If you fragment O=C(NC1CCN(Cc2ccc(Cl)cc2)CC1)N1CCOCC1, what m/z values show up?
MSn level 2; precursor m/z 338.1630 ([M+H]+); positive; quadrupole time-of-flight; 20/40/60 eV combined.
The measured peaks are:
| mass | rel. int. % |
| ----- | ----- |
| 89.0393 | 4 |
| 99.0003 | 2 |
| 114.0557 | 3 |
| 125.0158 | 100 |
| 208.0895 | 6 |
| 251.0954 | 31 |
| 338.1639 | 44 |
CCS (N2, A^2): 183.5
